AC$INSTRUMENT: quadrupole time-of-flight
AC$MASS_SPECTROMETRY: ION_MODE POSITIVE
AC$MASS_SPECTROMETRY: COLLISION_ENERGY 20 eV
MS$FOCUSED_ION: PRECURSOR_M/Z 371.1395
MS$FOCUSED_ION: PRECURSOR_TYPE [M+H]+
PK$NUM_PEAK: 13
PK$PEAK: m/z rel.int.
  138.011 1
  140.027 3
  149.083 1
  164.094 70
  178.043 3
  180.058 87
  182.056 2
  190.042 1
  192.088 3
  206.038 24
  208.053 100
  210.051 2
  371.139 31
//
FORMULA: C18H19ClN6O
SMILES: CN(C)c1cnc(-c2noc(C3CCN(c4ccccc4Cl)C3)n2)cn1
NAME: 5-{5-[1-(2-chlorophenyl)pyrrolidin-3-yl]-1,2,4-oxadiazol-3-yl}-N,N-dimethylpyrazin-2-amine
